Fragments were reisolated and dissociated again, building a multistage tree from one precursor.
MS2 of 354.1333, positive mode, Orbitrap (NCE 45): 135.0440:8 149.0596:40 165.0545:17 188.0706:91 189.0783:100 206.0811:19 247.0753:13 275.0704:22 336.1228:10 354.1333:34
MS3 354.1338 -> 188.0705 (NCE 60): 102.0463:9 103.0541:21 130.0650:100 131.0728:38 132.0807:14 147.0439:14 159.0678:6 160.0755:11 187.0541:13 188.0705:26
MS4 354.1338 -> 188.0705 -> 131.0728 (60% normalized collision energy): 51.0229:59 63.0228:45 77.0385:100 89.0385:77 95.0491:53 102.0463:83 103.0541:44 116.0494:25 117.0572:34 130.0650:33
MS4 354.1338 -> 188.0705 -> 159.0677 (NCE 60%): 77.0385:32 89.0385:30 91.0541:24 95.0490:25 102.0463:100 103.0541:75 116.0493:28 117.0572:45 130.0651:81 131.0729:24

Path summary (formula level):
C20H20NO5+ -(C9H10O3)-> C11H10NO2+ -(C2HO2)-> C9H9N+
C20H20NO5+ -(C9H10O3)-> C11H10NO2+ -(CHO)-> C10H9NO+
- Ion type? [M]+
- What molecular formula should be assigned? C20H20NO5+
- Class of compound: Protoberberine alkaloids and derivatives
- Compound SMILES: C[N+]12CCc3cc4c(cc3C1(O)Cc1ccc3c(c1C2)OCO3)OCO4
- Compound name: Hydroprotopine
